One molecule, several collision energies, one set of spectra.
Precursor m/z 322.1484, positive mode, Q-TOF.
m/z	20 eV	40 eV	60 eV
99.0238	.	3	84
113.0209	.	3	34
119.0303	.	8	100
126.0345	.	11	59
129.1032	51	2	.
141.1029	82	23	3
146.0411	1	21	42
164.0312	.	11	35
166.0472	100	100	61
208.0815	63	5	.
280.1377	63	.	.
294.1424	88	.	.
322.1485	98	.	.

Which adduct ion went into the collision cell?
[M+H]+
Major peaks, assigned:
280.1377 C13H16F2N5+; 141.1029 C7H13N2O+; 129.1032 C6H13N2O+; 113.0209 C6H3F2+
Formula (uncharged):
C15H17F2N5O
Canonical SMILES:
CC(=O)N1CCN(Cc2cn(-c3ccc(F)c(F)c3)nn2)CC1
